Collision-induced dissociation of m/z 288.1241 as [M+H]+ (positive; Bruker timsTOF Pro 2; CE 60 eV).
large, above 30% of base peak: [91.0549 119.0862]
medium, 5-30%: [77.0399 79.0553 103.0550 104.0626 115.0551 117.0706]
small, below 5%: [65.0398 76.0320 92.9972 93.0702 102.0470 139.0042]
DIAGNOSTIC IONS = 91.0549 = benzyl/tropylium, 77.0399 = phenyl
FORMULA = C16H17NO4
RDBE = 9
SMILES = C(c1cc(C)ccc1C)N(C)C(=O)c1cc(C(=O)O)co1
NAME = 5-{[(2,5-dimethylphenyl)methyl](methyl)carbamoyl}furan-3-carboxylic acid
